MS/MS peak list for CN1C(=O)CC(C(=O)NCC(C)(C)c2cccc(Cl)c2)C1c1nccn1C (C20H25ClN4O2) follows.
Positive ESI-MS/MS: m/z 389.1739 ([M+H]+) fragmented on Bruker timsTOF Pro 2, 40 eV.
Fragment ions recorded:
- S >30%: 83.061, 98.060, 121.076, 124.087, 125.016, 149.071, 180.113, 206.093
- M 5-30%: 124.040, 175.050, 178.098, 358.132
